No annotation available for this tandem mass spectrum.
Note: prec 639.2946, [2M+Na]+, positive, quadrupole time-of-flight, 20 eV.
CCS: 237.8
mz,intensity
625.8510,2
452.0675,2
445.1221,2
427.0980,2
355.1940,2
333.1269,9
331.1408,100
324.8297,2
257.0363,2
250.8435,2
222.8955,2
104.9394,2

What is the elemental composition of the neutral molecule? C19H20N2O2. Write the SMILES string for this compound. C12c3ccccc3CC1C2C(=O)N1CCC(c2ncco2)CC1.
